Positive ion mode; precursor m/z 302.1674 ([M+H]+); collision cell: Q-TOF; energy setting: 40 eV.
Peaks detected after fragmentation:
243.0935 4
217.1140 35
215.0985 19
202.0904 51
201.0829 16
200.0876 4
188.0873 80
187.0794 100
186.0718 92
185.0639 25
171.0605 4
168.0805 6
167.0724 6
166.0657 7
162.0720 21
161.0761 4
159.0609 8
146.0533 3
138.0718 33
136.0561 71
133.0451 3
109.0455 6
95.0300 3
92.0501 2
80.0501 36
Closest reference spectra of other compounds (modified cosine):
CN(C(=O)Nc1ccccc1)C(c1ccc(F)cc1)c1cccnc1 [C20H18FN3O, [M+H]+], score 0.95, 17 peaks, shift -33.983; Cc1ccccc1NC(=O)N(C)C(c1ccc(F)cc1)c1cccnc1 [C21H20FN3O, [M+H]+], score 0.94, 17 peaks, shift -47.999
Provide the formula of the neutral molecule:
C17H20FN3O
Deduce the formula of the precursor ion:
C17H21FN3O+
Annotation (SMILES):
N(C(=O)N(C)C(c1ccc(F)cc1)c1cccnc1)C(C)C
What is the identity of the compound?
1-[(4-fluorophenyl)(pyridin-3-yl)methyl]-1-methyl-3-(propan-2-yl)urea
